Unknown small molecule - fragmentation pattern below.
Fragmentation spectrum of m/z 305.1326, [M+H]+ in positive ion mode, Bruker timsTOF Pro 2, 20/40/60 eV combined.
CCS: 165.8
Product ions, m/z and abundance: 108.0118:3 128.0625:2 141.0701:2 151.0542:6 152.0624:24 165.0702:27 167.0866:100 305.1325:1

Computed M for [M+H]+: 305.1326 - 1.0073 = 304.1253
Mass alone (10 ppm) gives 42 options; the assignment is C16H20N2O2S, error +2.5 ppm, RDBE 8.
Working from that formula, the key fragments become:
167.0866 C13H11+, loss of C3H10N2O2S
165.0702 C13H9+, loss of C3H12N2O2S
152.0624 C12H8+, loss of C4H13N2O2S
151.0542 C12H7+, loss of C4H14N2O2S
So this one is [({[1,1'-biphenyl]-3-yl}methyl)(methyl)sulfamoyl]dimethylamine, C16H20N2O2S, with SMILES CN(C)S(=O)(=O)N(C)Cc1cccc(-c2ccccc2)c1.
